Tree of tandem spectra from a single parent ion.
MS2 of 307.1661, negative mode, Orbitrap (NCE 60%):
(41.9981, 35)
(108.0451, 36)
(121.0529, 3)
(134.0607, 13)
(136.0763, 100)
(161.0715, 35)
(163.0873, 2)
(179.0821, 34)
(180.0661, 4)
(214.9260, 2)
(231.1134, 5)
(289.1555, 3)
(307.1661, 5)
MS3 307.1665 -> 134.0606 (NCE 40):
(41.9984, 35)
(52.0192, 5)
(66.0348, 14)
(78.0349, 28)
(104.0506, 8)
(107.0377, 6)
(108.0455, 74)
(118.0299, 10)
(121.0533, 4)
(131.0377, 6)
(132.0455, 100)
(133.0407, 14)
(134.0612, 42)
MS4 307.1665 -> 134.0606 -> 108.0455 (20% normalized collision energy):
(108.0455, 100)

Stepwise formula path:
C16H23N2O4- -(C8H15NO3)-> C8H8NO- -(C2H2)-> C6H6NO-
Precursor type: [M-H]-
Deduce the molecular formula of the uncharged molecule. C16H24N2O4
Enter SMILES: CCc1[nH]c(=O)c(C(=O)NC2(CCO)CCOCC2)cc1C
